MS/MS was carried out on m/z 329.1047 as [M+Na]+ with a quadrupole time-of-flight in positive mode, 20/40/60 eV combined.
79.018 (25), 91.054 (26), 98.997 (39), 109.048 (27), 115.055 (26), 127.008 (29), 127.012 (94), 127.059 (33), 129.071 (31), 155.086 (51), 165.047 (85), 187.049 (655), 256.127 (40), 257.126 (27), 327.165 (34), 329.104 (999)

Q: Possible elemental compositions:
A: C14H15F5N2 (-0.2 ppm), C14H18N4O2S (+1.4 ppm), C13H23ClN2O2S (-4.6 ppm); 42 CHNOPSFCl formulas within 10 ppm
Q: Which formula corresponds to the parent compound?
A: C14H18N4O2S
Q: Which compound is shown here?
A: 2-(2,4-dimethyl-6-oxo-1,6-dihydropyrimidin-5-yl)-N-[4-(propan-2-yl)-1,3-thiazol-2-yl]acetamide
Q: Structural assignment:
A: Cc1nc(C)c(CC(=O)Nc2nc(C(C)C)cs2)c(=O)[nH]1
